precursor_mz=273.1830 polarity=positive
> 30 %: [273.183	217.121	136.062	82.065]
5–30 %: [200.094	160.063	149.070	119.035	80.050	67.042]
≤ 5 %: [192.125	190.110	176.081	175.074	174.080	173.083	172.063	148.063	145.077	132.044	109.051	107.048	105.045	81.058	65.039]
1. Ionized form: [M+H]+
2. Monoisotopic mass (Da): 272.1749
3. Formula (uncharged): C14H20N6
4. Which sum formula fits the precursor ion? C14H21N6+
5. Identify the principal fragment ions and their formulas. 217.121 C10H13N6+; 200.094 C10H10N5+; 160.063 C7H6N5+; 82.065 C5H8N+; 67.042 C4H5N+
6. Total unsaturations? 8
7. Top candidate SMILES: CC(C)(C)n1ncc2c(N3CC4CC4(N)C3)ncnc21
8. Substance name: rac-(1R,5S)-3-{1-tert-butyl-1H-pyrazolo[3,4-d]pyrimidin-4-yl}-3-azabicyclo[3.1.0]hexan-1-amine
9. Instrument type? Bruker timsTOF Pro 2
10. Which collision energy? stepped 20/40/60 eV
11. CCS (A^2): 166.2
